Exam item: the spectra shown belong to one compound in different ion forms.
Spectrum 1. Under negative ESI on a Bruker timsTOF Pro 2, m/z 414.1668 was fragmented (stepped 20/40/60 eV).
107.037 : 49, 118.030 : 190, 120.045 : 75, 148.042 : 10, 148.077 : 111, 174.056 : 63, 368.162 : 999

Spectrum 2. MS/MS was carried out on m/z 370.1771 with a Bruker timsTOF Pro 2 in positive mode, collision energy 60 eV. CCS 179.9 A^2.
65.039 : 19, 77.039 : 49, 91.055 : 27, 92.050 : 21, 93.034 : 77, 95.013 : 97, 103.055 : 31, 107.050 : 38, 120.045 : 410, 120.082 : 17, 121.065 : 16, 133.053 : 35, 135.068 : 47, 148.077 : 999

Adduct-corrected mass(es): 369.1686 from 414.1668 as [M+HCOO]-, 369.1698 from 370.1771 as [M+H]+.
Molecular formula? C20H23N3O4
Which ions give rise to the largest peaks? from the [M+HCOO]- precursor, 368.162 C20H22N3O4-, 174.056 C10H8NO2-, 148.077 C9H10NO-, 120.045 C7H6NO-, 118.030 C7H4NO-
Putative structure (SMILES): O=C(CN1CCOc2ccccc21)NC1CCN(C(=O)c2ccco2)CC1
